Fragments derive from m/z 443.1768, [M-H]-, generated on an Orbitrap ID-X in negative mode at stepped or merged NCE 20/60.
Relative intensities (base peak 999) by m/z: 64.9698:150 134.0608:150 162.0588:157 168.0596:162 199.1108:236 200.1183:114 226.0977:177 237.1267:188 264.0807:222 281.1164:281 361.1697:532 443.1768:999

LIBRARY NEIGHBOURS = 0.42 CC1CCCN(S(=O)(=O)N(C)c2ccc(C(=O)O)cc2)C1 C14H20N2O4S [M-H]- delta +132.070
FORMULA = C22H28N4O4S
PRECURSOR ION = C22H27N4O4S-
FRAGMENTS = 361.1697 C18H25N4O2S-, 264.0807 C12H14N3O2S-, 226.0977 C13H12N3O-
GROUPS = lactam; sulfonamide; benzene ring; pyrazole
NAME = 3-[3-(AZEPANE-1-SULFONYL)-4-METHYLPHENYL]-2-ETHYL-4H,5H,6H,7H,8H-PYRAZOLO[1,5-A][1,3]DIAZEPINE-5,8-DIONE
SMILES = CCc1nn2c(c1-c1ccc(C)c(S(=O)(=O)N3CCCCCC3)c1)NC(=O)CCC2=O
